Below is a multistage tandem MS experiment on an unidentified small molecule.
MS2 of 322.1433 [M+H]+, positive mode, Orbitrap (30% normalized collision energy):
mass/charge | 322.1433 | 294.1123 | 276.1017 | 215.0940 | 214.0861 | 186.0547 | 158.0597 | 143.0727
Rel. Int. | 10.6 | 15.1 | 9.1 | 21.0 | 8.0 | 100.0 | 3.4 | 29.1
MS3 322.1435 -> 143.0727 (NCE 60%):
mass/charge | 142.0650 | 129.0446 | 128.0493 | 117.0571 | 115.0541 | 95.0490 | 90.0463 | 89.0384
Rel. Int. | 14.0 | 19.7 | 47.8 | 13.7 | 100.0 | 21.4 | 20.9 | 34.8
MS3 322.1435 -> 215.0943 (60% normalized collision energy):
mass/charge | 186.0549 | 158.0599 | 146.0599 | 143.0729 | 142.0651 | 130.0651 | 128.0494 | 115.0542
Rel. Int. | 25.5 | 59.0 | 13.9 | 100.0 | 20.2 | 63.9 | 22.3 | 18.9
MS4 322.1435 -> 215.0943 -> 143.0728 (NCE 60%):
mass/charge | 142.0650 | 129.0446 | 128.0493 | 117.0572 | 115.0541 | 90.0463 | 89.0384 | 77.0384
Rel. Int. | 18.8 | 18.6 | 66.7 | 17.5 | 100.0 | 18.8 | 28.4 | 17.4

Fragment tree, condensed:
C20H20NO3+ -(C10H11O3)-> C10H9N+
C20H20NO3+ -(C7H7O)-> C13H13NO2+ -(C3H4O2)-> C10H9N+
Molecular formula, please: C20H19NO3. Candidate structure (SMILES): c1cccc2cc(C(=O)OCC)c(COc3ccccc3C)nc12.
